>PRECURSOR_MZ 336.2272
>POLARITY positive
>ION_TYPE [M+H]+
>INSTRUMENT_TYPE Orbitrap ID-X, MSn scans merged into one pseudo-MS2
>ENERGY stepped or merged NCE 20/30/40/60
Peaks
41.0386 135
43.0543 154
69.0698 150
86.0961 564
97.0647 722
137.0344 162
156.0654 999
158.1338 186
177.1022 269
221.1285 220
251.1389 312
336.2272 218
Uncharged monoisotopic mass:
335.2209
Fragment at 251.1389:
C13H19N2O3+
Neutral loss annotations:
C5H11N (piperidine) to 251.1389
Neutral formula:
C18H29N3O3
double_bond_equivalents:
6
Give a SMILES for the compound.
CC(C)c1cc(C(=O)NCC2(N3CCCCC3)CCOCC2)no1
